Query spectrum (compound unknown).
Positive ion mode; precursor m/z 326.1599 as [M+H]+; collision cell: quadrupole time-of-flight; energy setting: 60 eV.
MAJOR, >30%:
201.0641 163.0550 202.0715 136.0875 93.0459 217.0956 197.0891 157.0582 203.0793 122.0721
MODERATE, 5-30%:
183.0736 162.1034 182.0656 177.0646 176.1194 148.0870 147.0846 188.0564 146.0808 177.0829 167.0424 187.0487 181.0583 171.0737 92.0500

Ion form [M+H]+; neutral M computed as 326.1599 - 1.0073 = 325.1526.
29 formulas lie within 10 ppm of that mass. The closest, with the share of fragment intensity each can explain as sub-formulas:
C14H25F2NO3S +0.9 ppm, 71%
C17H27NOS2 -2.4 ppm, 71%
C15H18F3N5 +3.7 ppm, 87%
C17H19N5O2 -3.8 ppm, 74%
C17H24FNO2S +4.4 ppm, 76%
Flag: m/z 93.0459 has no C17H24FNO2S-derived formula; C15H18F3N5 gives C5H5N2+.
Note: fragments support C15H18F3N5 best. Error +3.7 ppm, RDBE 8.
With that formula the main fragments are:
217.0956 C10H12F3N2+, loss of C5H7N3
203.0793 C9H10F3N2+, loss of C6H9N3
202.0715 C9H9F3N2+, loss of C6H10N3
201.0641 C9H8F3N2+, loss of C6H11N3
197.0891 C10H11F2N2+, loss of C5H8FN3
157.0582 C7H7F2N2+, loss of C8H12FN3
136.0875 C7H10N3+, loss of C8H9F3N2
122.0721 C6H8N3+, loss of C9H11F3N2
93.0459 C5H5N2+, loss of C10H14F3N3
Putative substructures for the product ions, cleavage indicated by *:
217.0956 *CCCC(C*)c1nc(C(F)(F)F)cn1C
93.0459 *c1nccc(C)n1
Structure: Cc1ccnc(N2CCCC(c3nc(C(F)(F)F)cn3C)C2)n1 (C15H18F3N5).
